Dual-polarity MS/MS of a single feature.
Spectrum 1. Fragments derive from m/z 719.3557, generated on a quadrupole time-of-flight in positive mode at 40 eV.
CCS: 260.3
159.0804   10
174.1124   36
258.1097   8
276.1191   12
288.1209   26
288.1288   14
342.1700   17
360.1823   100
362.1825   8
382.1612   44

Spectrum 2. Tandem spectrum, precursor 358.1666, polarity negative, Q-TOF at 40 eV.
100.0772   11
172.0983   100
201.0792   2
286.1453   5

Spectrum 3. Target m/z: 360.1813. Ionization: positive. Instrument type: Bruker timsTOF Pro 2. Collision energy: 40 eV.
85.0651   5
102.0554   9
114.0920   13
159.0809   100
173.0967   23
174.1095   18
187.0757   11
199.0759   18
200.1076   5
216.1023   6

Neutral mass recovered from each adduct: 359.1742 from 719.3557 as [2M+H]+; 359.1739 from 358.1666 as [M-H]-; 359.1740 from 360.1813 as [M+H]+.
Based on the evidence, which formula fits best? C20H25NO5
Which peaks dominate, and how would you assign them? from the [M+H]+ precursor, 199.0759 C13H11O2+; 187.0757 C12H11O2+; 159.0809 C11H11O+; 114.0920 C6H12NO+; 102.0554 C4H8NO2+
Structure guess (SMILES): Cc1cc2occ(CC(=O)N(CCC(=O)O)C3CCOCC3)c2cc1C
